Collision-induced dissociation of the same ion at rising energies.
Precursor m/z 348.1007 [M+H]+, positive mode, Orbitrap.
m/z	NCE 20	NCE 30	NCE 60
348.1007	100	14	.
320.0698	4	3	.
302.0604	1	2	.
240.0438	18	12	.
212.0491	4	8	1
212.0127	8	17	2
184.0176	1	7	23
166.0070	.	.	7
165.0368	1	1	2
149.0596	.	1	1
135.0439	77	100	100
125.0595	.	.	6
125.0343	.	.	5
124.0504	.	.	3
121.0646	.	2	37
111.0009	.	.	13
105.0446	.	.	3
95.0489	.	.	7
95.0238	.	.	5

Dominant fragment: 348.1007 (C16H18N3O4S+) at low energy, 135.0439 (C8H7O2+) at high energy.
Formula	C16H17N3O4S
Smiles	CCOC(=O)c1cnc(SCC(=O)c2ccc(OC)cc2)nc1N
